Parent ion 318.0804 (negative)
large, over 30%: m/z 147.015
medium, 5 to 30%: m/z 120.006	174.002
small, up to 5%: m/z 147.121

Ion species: [M-H]-
Provide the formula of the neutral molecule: C16H17NO4S
Formula, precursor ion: C16H16NO4S-
Annotate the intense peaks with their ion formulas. 174.002 C9H4NOS-; 147.015 C8H5NS-
Anyone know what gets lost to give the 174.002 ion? C7H12O3
double_bond_equivalents: 9
Name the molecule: 5-[2-(cyclopentyloxy)acetamido]-1-benzothiophene-2-carboxylic acid
Best-matching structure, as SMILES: O=C(COC1CCCC1)Nc1ccc2sc(C(=O)O)cc2c1
Which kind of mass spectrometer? Bruker timsTOF Pro 2
Collision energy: 60 eV
Collision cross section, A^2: 200.9
